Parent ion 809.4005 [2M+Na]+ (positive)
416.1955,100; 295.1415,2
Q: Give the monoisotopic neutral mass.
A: 393.2052
Q: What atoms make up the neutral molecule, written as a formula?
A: C23H27N3O3
Q: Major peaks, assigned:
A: 416.1955 C23H27N3NaO3+
Q: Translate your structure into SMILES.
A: O=C(CC(NC(=O)c1ccccc1)c1ccccc1)NCCC(=O)N1CCCC1
Q: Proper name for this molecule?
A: N-[3-oxo-3-(pyrrolidin-1-yl)propyl]-3-phenyl-3-(phenylformamido)propanamide
Q: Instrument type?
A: Bruker timsTOF Pro 2
Q: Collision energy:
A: 20/40/60 eV combined
Q: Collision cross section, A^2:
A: 283.9
